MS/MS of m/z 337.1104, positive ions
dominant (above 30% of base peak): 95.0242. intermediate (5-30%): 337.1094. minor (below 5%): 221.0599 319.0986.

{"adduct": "[M+H]+", "formula": "C18H13FN4O2", "smiles": "n1[nH]ccc1C(=O)Nc1ccc(OCc2cccc(C#N)c2)c(F)c1", "instrument": "Bruker timsTOF Pro 2", "collision_energy": "20 eV", "ccs": "171.7"}
